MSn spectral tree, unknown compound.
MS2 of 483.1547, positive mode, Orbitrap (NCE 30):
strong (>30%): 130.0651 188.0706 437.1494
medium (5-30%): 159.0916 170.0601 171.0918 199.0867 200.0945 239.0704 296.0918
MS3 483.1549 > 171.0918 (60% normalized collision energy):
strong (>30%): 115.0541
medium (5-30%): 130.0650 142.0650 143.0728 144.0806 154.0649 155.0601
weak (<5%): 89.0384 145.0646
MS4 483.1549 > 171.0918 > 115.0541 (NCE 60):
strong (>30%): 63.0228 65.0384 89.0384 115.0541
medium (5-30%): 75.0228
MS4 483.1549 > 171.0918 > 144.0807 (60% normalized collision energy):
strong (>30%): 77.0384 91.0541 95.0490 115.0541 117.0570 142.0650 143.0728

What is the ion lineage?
C28H23N2O6+ -(C17H12O6)-> C11H11N2+ -(C2H4N2)-> C9H7+
C28H23N2O6+ -(C17H12O6)-> C11H11N2+ -(CHN)-> C10H10N+
1. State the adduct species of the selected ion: [M+H]+
2. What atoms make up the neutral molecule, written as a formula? C28H22N2O6
3. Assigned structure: O=C(COc1ccc2c(-c3ccccc3)cc(=O)oc2c1)NC(Cc1c[nH]c2ccccc12)C(=O)O
